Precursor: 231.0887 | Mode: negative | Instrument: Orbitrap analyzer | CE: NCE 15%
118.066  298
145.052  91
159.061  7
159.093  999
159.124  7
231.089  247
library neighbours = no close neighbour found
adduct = [M-H]-
formula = C11H12N4O2
precursor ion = C11H11N4O2-
smiles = CC(C)(C(=O)O)n1cc(-c2ccccn2)nn1
